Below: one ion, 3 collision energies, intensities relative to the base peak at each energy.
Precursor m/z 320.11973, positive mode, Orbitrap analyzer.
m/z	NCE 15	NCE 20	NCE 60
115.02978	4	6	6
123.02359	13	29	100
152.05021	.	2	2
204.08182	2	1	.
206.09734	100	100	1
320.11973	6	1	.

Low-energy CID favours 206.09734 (C12H13FNO+), whereas high-energy CID favours 123.02359 (C7H4FO+).
1. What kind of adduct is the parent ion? [M+H]+
2. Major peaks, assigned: 206.09734 C12H13FNO+, 123.02359 C7H4FO+
3. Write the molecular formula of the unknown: C16H15F2N3O2
4. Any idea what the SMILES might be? O=C(c1ccccc1F)N1CCC(Oc2ncc(F)cn2)CC1
